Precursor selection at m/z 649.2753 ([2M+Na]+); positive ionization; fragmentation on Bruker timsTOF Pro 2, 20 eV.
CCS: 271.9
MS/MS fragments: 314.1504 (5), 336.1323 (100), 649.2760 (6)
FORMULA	C17H19N3O3
FRAGMENTS	336.1323 C17H19N3NaO3+
